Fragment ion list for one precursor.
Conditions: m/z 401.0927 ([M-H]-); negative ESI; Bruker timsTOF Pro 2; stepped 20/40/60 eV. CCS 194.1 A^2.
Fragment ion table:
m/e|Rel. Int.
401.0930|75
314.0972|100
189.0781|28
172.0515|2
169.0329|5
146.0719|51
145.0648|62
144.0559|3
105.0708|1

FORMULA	C18H18N4O5S
SMILES	Cc1ccc(S(=O)(=O)Nc2cccc(-n3cn[nH]c3=O)c2C)c(C)c1C(=O)O
